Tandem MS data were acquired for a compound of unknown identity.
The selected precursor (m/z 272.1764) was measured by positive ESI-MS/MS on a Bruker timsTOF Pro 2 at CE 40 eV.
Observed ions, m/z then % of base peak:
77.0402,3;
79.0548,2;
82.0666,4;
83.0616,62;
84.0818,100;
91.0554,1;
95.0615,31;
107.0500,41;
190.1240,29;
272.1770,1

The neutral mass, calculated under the [M+H]+ assumption, is 272.1764 - 1.0073 = 271.1691 Da.
Accurate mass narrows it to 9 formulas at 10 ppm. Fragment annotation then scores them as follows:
C13H22FN3O2 -1.8 ppm, 100%
C16H21N3O +2.4 ppm, 100%
C14H26NO2P -3.7 ppm, 67%
C9H18FN9 +8.1 ppm, 75%
C13H25N3OS -10.0 ppm, 89%
Result: C16H21N3O (+2.4 ppm, RDBE 8). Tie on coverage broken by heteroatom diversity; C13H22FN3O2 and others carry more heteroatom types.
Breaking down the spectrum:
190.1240 C12H16NO+, loss of C4H6N2
107.0500 C7H7O+, loss of C9H15N3
95.0615 C5H7N2+, loss of C11H15NO
84.0818 C5H10N+, loss of C11H12N2O
83.0616 C4H7N2+, loss of C12H15NO
82.0666 C5H8N+, loss of C11H14N2O
77.0402 C6H5+, loss of C10H17N3O; phenyl
Suggested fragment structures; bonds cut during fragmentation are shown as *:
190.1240 *CN1Cc2ccccc2OC(C)(C)C1
107.0500 *Cc1ccccc1O*
95.0615 *Cc1cncn1C
83.0616 *c1cncn1C
Assigned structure Cn1cncc1CN1Cc2ccccc2OC(C)(C)C1; molecular formula C16H21N3O.
Closely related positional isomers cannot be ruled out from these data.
